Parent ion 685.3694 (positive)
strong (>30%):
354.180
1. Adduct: [2M+Na]+
2. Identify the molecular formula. C18H25N3O3
3. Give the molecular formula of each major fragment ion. 354.180 C18H25N3NaO3+
4. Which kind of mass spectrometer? Bruker timsTOF Pro 2
5. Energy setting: 40 eV
6. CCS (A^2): 251.2
